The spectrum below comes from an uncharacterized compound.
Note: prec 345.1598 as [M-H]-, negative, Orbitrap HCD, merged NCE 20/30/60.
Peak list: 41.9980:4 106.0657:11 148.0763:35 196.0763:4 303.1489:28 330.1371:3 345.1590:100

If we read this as [M-H]-, the neutral should be 345.1598 + 1.0073 = 346.1671 Da.
Tolerance 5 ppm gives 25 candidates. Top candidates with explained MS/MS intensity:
C17H23ClN6 -0.6 ppm, 96%
C15H19FN8O +1.4 ppm, 96%
C12H20F2N8O2 -1.9 ppm, 100%
C22H22N2O2 -3.0 ppm, 100%
C13H24FN6O2P -3.4 ppm, 100%
Coverage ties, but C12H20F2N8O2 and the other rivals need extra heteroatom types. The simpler C22H22N2O2 is right (-3.0 ppm; RDBE 13).
Interpreting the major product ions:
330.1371 C21H18N2O2-, loss of a methyl radical (CH3)
303.1489 C20H19N2O-, loss of ketene (C2H2O)
196.0763 C13H10NO-, loss of C9H11NO
148.0763 C9H10NO-, loss of C13H11NO
106.0657 C7H8N-, loss of C15H13NO2
41.9980 CNO-, loss of C21H21NO; cyanate
Rough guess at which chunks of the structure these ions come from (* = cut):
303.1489 *Nc1ccc(C)c(C(=O)NC(C)c2cccc3ccccc23)c1
196.0763 *C(=O)NC(C)c1cccc2ccccc12
148.0763 *c1cc(NC(C)=O)ccc1C
106.0657 *Nc1ccc(C)c(*)c1
Which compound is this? PLpro inhibitor, C22H22N2O2, SMILES CC(=O)Nc1ccc(C)c(C(=O)NC(C)c2cccc3ccccc23)c1.
